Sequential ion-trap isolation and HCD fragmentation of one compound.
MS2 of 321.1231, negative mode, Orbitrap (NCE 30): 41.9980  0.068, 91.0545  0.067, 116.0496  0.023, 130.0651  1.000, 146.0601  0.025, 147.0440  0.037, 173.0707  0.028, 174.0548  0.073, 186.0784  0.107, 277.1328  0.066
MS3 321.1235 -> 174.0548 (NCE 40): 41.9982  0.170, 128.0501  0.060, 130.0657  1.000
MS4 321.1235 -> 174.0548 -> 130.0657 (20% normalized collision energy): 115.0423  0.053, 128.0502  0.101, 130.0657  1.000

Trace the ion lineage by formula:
C19H17N2O3- -(C9H9NO)-> C10H8NO2- -(CO2)-> C9H8N-
How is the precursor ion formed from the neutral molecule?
[M-H]-
What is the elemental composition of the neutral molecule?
C19H18N2O3
What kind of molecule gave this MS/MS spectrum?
Organic acids and derivatives / Carboxylic acids and derivatives
Any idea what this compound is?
EiM08-36801
Resolved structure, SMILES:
Cn1c(C(=O)NC(Cc2ccccc2)C(=O)O)cc2ccccc21
